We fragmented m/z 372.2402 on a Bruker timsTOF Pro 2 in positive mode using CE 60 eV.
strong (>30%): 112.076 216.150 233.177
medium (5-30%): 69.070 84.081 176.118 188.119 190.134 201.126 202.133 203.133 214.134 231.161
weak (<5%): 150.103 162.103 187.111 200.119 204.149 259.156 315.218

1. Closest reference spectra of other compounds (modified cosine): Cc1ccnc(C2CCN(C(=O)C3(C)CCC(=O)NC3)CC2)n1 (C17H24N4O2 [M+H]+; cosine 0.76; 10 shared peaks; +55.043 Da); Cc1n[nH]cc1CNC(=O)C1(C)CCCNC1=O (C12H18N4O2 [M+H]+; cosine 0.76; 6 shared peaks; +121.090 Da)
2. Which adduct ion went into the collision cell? [M+H]+
3. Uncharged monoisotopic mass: 371.2321
4. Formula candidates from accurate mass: C20H29N5O2 (+2.2 ppm), C19H34ClN3O2 (-2.8 ppm), C12H34ClN9S (-4.6 ppm), C19H33NO6 (+5.8 ppm), C16H35ClFN3O3 (-5.9 ppm); 30 CHNOPSFCl formulas within 10 ppm
5. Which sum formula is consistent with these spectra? C20H29N5O2
6. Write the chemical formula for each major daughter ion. 233.177 C13H21N4+, 216.150 C13H18N3+, 112.076 C6H10NO+
7. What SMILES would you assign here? CC1(C(=O)N2CCC(c3nccc(N4CCCC4)n3)CC2)CCC(=O)NC1
